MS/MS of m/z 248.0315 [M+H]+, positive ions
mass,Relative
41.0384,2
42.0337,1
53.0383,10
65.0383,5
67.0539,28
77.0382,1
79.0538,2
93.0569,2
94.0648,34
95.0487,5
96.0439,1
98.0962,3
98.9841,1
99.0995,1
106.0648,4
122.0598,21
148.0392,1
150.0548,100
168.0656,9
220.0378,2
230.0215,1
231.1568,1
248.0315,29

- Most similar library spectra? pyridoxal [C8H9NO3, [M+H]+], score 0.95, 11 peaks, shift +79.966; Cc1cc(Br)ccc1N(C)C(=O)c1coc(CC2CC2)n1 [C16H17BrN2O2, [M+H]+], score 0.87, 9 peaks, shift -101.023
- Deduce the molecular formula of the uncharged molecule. C8H10NO6P
- Can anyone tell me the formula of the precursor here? C8H11NO6P+
- Annotated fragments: 150.0548 C8H8NO2+; 122.0598 C7H8NO+; 94.0648 C6H8N+
- Biosynthetic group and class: Alkaloids / Nicotinic acid alkaloids / Pyridine alkaloids
- Which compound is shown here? pyridoxal phosphate
- Structure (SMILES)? C(OP(=O)(O)O)c1cnc(C)c(O)c1C=O
- Instrument: Orbitrap ID-X
- CE: stepped or merged NCE 20/30/60
